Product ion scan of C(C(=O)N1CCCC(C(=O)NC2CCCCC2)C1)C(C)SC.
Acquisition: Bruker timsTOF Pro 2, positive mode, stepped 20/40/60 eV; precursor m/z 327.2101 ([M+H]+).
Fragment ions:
211.181:100[C12H23N2O+] 327.211:90[C17H31N2O2S+] 112.077:33[C6H10NO+] 279.208:29[C16H27N2O2+] 111.093:24[C6H11N2+] 84.082:24[C5H10N+] 193.171:13[C12H21N2+] 75.027:7[C3H7S+] 180.103:6[C10H14NO2+] 100.113:5[C6H14N+] 179.118:4[C10H15N2O+] 227.122:4[C11H19N2OS+] 182.154:4[C11H20NO+] 89.043:4[C4H9S+] 237.160:3[C13H21N2O2+] 155.082:3[C7H11N2O2+]
Ion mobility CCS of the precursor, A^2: 180.8
